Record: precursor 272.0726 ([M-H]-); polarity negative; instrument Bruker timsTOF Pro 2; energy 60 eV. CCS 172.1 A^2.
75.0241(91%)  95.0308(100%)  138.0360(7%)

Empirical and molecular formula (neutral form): C15H12FNO3
Main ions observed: 138.0360 C7H5FNO-, 95.0308 C6H4F-, 75.0241 C6H3-
What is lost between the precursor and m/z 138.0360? C8H6O2
Any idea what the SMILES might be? O=C(O)c1cccc(CNC(=O)c2cccc(F)c2)c1
Which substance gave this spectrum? 3-{[(3-fluorophenyl)formamido]methyl}benzoic acid
